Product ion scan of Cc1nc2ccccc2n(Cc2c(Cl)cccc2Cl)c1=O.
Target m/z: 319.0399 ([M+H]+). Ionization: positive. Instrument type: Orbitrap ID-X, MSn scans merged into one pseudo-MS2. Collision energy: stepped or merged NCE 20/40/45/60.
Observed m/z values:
[65.038,45] | [72.984,117] | [77.038,35] "C6H5+" | [89.038,341] "C7H5+" | [96.984,42] | [99.000,104] | [104.049,46] | [122.999,253] "C7H4Cl+" | [124.007,110] "C7H5Cl+" | [131.060,244] "C8H7N2+" | [132.068,220] "C8H8N2+" | [132.961,37] | [158.976,999] "C7H5Cl2+" | [160.063,368] "C9H8N2O+" | [219.092,38] "C15H11N2+" | [319.040,555] "C16H13Cl2N2O+"
